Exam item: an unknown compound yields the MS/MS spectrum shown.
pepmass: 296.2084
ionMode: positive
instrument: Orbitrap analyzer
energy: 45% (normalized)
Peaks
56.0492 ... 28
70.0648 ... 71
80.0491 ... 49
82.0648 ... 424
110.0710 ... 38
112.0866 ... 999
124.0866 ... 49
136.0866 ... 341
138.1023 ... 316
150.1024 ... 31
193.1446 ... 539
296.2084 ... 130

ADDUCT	[M+H]+
FORMULA	C14H25N5O2
GROUPS	amide; methoxy; tertiary amine; aniline nitrogen; piperazine; imidazole
SMILES	CCn1ccnc1N1CCN(CC(=O)NCCOC)CC1
